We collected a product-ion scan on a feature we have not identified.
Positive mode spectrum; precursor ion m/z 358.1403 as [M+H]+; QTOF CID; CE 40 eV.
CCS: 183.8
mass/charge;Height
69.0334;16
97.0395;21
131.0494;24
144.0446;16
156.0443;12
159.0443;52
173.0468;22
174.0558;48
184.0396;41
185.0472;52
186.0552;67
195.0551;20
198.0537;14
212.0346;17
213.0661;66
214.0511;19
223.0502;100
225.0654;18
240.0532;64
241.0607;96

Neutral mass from [M+H]+: 358.1403 - 1.0073 = 357.1330 Da.
74 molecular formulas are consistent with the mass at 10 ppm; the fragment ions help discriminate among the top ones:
C18H19N3O5 +1.5 ppm, 100%
C16H24FN3OS2 -4.1 ppm, 96%
C13H19F4N3O4 +5.2 ppm, 87%
C16H16FN7O2 -5.4 ppm, 100%
C11H16FN9O4 +5.9 ppm, 83%
Tie-break: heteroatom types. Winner C18H19N3O5 (+1.5 ppm, RDBE 11); runner-up C16H16FN7O2 needs more element kinds.
Going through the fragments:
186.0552 C11H8NO2+, loss of C7H12N2O3
185.0472 C11H7NO2+, loss of C7H13N2O3
184.0396 C11H6NO2+, loss of C7H14N2O3
174.0558 C10H8NO2+, loss of C8H12N2O3
159.0443 C10H7O2+, loss of C8H13N3O3
Explained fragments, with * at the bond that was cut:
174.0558 *Cc1c(C(=O)N*)oc2ccccc12
159.0443 *c1oc2ccccc2c1COC
Formula C18H19N3O5 - structure COCc1c(C(=O)NC2COCC2Oc2cn[nH]c2)oc2ccccc12.
